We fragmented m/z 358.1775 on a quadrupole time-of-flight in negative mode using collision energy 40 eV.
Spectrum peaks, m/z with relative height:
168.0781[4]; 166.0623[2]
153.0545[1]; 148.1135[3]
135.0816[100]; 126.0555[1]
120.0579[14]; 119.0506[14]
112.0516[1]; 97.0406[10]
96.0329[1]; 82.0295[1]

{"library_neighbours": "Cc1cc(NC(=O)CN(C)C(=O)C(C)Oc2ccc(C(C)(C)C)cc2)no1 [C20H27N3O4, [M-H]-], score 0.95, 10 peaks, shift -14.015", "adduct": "[M-H]-", "formula": "C19H25N3O4", "groups": "amide, benzene ring", "name": "N-methyl-N-{[(5-methyl-1,2-oxazol-3-yl)carbamoyl]methyl}-2-[3-(propan-2-yl)phenoxy]propanamide", "smiles": "O=C(C(C)Oc1cccc(C(C)C)c1)N(C)CC(=O)Nc1cc(C)on1"}
